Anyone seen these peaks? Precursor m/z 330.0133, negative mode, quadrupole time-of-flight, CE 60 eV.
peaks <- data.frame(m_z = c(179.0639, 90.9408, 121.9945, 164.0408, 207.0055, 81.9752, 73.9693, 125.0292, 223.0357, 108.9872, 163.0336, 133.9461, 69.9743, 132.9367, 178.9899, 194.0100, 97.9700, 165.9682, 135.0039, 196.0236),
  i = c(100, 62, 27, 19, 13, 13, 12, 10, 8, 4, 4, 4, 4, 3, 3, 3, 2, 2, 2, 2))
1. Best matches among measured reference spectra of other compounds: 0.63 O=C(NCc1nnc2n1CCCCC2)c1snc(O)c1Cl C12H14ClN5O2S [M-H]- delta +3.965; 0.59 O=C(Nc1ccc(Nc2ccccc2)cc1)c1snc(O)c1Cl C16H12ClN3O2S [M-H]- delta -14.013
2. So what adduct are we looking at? [M-H]-
3. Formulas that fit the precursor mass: C7H15Cl2N7S2 (-0.5 ppm), C12H14ClN3O2S2 (-3.1 ppm), C8H15FN3O4PS2 (-6.0 ppm); 100 CHNOPSFCl formulas within 10 ppm
4. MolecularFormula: C12H14ClN3O2S2
5. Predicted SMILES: CC(C)(C)c1csc(CNC(=O)c2snc(O)c2Cl)n1
